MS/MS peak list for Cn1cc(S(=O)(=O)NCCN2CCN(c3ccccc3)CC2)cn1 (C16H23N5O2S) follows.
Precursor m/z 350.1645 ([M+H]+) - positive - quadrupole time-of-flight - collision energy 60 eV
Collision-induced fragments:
mz:70.0654 int:208 <C4H8N+>
mz:77.0388 int:522 <C6H5+>
mz:84.0809 int:270 <C5H10N+>
mz:104.0498 int:824 <C7H6N+>
mz:120.0810 int:466 <C8H10N+>
mz:132.0810 int:561 <C9H10N+>
mz:145.0071 int:1000 <C4H5N2O2S+>
mz:160.0996 int:389 <C10H12N2+>
Ion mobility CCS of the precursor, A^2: 185.3
